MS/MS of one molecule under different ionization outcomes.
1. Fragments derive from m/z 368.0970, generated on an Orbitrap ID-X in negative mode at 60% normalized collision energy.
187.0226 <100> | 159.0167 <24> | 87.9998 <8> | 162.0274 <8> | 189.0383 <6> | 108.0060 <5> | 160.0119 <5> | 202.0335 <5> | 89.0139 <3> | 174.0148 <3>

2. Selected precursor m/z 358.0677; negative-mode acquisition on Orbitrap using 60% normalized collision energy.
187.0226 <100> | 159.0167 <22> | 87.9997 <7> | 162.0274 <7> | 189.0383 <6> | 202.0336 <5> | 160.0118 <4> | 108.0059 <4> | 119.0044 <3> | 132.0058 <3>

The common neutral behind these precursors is 323.0988 from 368.0970 as [M+HCOO]-, 323.0983 from 358.0677 as [M+Cl]-.
Question: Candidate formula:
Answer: C14H12F3N5O
Question: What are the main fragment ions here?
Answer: from the [M+HCOO]- precursor, 202.0335 C6H3F3N5-; 189.0383 C6H4F3N4-; 187.0226 C6H2F3N4-
Question: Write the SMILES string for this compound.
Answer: OC(CNc1ccc2nnc(C(F)(F)F)n2n1)c1ccccc1
